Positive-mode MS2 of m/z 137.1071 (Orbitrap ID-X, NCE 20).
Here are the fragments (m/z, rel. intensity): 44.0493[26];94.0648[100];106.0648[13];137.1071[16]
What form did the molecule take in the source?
[M+H]+
Formula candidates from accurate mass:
C8H12N2 (-1.7 ppm)
Neutral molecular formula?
C8H12N2
Precursor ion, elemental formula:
C8H13N2+
Identify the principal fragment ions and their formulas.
106.0648 C7H8N+, 94.0648 C6H8N+, 44.0493 C2H6N+
Based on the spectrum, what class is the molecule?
Organic nitrogen compounds > Organonitrogen compounds > Amines
Putative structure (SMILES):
CNCCc1ccccn1
Give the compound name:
betahistine
Reported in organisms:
Caenorhabditis elegans
